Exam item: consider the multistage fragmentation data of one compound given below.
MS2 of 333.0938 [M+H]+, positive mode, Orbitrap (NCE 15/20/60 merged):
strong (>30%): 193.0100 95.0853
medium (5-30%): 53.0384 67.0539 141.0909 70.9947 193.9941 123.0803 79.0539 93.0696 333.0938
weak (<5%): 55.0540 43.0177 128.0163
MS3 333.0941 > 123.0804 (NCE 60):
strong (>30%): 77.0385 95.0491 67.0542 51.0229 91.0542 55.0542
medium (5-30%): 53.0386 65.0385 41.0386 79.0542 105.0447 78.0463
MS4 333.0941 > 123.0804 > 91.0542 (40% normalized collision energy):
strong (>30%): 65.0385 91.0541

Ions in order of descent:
C13H21N2O4S2+ -(C5H10N2O3S2)-> C8H11O+ -(CH4O)-> C7H7+
Chemical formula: C13H20N2O4S2. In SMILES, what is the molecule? Cc1nc(S(=O)(=O)NC(=O)CCC2CCOCC2)sc1C.
